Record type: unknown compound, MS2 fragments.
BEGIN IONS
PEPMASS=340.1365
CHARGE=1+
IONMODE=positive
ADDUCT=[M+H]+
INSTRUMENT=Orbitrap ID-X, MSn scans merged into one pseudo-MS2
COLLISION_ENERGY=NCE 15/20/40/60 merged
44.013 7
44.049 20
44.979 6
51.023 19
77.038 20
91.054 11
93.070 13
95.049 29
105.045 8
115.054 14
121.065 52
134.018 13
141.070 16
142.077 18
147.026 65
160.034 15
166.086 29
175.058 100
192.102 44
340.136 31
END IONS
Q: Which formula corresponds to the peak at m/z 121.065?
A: C8H9O+
Q: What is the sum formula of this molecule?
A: C20H21NO2S
Q: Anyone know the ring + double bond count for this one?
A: 11
Q: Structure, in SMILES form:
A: CC(Cc1csc2ccccc12)NC(=O)C(C)Oc1ccccc1
Q: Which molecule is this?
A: N-[1-(1-benzothiophen-3-yl)propan-2-yl]-2-phenoxypropanamide
